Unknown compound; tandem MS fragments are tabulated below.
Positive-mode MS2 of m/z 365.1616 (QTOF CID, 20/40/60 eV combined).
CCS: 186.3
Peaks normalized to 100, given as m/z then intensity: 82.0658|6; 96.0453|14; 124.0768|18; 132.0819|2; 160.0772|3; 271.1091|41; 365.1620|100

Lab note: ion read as [M+H]+, so M = 365.1616 - 1.0073 = 364.1543 Da.
81 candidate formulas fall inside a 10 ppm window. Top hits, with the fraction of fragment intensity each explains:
C13H20N10OS +0.3 ppm, 100%
C17H21FN4O4 -1.0 ppm, 100%
C20H20N4O3 +2.2 ppm, 100%
C18H25N2O4P -2.4 ppm, 100%
C12H21F5N4O3 +2.6 ppm, 100%
Tie-break: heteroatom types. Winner C20H20N4O3 (+2.2 ppm, RDBE 13); runner-up C13H20N10OS needs more element kinds.
Which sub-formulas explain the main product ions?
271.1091 C15H15N2O3+, loss of C5H6N2
124.0768 C7H10NO+, loss of C13H11N3O2
96.0453 C5H6NO+, loss of C15H15N3O2
82.0658 C5H8N+, loss of C15H13N3O3
Identified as 3-[2-(3,5-dimethyl-1,2-oxazol-4-yl)propanamido]-N-(pyridin-2-yl)benzamide (C20H20N4O3); SMILES: Cc1noc(C)c1C(C)C(=O)Nc1cccc(C(=O)Nc2ccccn2)c1
